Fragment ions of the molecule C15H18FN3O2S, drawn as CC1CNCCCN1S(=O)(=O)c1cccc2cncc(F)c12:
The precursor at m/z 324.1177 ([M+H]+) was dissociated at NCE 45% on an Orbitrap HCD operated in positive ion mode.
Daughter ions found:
44.0495 = 15
56.0494 = 6
58.0650 = 44
70.0650 = 29
71.0728 = 7
72.0806 = 96
84.0806 = 5
98.0963 = 12
99.0916 = 100
113.1072 = 6
147.0478 = 5
162.0349 = 9
164.0506 = 10
174.0462 = 23
210.0020 = 34
239.0285 = 8
